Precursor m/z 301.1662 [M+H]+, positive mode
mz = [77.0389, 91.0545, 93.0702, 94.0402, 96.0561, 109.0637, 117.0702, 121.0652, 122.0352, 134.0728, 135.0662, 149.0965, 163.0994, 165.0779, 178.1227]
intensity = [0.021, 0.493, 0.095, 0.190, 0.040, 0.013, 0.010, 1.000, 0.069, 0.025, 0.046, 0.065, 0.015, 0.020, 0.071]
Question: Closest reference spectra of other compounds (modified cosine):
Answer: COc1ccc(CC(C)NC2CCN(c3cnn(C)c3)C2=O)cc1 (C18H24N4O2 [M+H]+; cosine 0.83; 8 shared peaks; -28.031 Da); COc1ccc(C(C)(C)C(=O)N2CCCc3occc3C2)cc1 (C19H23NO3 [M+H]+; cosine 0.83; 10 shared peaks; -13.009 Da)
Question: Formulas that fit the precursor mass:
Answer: C16H20N4O2 (+1.0 ppm), C9H20N10S (-1.3 ppm), C15H25ClN2O2 (-5.1 ppm), C8H25ClN8S (-7.4 ppm), C16H25FO2S (+10.0 ppm); 27 CHNOPSFCl formulas within 10 ppm
Question: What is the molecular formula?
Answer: C16H20N4O2
Question: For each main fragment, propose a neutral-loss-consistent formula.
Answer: 178.1227 C11H16NO+; 149.0965 C10H13O+; 135.0662 C6H7N4+; 122.0352 C5H4N3O+; 121.0652 C8H9O+; 94.0402 C4H4N3+; 93.0702 C7H9+; 91.0545 C7H7+
Question: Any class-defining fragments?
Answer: 91.0545 = benzyl/tropylium, 77.0389 = phenyl
Question: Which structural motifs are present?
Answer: amide, methoxy, benzene ring
Question: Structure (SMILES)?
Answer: COc1ccccc1CC(C)N(C)C(=O)c1nccnc1N
Question: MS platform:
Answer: Bruker timsTOF Pro 2
Question: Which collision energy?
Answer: 40 eV
Question: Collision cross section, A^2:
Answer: 164.3
